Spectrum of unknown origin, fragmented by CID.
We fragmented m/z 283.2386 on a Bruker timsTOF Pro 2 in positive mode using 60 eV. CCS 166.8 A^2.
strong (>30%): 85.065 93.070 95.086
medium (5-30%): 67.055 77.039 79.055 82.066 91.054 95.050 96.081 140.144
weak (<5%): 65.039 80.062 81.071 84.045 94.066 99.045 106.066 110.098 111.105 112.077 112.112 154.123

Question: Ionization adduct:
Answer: [M+H]+
Question: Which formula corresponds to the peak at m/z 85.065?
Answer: C5H9O+
Question: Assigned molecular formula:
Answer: C16H30N2O2
Question: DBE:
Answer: 3
Question: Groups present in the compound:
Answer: amide; methoxy; tertiary amine
Question: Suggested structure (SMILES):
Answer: COC1(CC(=O)NCC2(CN(C)C)CCCC2)CCC1
